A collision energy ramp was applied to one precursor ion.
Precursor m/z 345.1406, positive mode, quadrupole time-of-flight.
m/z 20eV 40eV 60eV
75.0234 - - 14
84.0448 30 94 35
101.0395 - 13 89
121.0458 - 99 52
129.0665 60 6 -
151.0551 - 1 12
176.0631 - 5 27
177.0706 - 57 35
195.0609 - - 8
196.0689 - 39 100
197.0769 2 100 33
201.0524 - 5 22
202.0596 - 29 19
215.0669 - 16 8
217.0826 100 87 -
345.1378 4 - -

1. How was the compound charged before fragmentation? [M+H]+
2. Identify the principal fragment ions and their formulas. 217.0826 C14H11F2+; 215.0669 C14H9F2+; 177.0706 C11H10FO+; 176.0631 C11H9FO+; 151.0551 C9H8FO+; 129.0665 C5H9N2O2+; 84.0448 C4H6NO+; 75.0234 C6H3+
3. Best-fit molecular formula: C19H18F2N2O2
4. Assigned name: (2R)-N-[1,2-bis(3-fluorophenyl)ethyl]-5-oxopyrrolidine-2-carboxamide
5. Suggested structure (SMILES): O=C1CCC(C(=O)NC(Cc2cccc(F)c2)c2cccc(F)c2)N1
